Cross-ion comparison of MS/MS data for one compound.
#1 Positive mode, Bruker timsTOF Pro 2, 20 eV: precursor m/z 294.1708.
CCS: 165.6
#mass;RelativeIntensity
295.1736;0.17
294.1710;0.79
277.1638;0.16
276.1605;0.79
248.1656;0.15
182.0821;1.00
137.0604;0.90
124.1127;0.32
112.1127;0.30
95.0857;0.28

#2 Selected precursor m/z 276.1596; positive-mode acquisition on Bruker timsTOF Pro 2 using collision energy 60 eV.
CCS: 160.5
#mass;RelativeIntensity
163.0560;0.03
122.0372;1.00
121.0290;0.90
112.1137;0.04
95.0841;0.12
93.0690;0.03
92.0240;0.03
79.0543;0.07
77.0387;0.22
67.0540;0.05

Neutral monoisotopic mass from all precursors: 293.1635 from 294.1708 as [M+H]+, 293.1629 from 276.1596 as [M+H-H2O]+.
formula: C16H23NO4
fragments: from the [M+H-H2O]+ precursor, 122.0372 C7H6O2+, 121.0290 C7H5O2+, 79.0543 C6H7+, 77.0387 C6H5+, 67.0540 C5H7+
smiles: COc1ccccc1OCC(=O)NC1CCCC1(C)CO
